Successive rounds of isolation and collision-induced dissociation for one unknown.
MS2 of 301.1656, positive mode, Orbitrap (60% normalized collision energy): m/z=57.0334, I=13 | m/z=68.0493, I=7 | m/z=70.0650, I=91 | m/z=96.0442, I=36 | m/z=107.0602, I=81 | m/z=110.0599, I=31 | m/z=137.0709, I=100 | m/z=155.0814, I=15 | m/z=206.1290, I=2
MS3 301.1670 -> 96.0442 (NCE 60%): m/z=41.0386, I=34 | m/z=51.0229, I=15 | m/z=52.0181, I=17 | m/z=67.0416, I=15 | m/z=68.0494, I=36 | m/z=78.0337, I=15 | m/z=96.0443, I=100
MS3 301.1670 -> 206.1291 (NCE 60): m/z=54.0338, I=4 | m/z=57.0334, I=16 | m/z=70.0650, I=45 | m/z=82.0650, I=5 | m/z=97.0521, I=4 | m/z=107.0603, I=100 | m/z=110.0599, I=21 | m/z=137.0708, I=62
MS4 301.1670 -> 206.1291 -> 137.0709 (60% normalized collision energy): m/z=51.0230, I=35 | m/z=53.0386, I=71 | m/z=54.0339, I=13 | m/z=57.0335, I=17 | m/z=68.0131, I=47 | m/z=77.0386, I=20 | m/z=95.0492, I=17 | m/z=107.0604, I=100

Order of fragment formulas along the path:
C16H21N4O2+ -(C11H15N3O)-> C5H6NO+
C16H21N4O2+ -(C5H5NO)-> C11H16N3O+ -(C4H7N)-> C7H9N2O+
Adduct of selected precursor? [M+H]+. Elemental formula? C16H20N4O2. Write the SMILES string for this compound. c1cncc(OC2CCN(Cc3n[nH]c4c3COCC4)C2)c1.
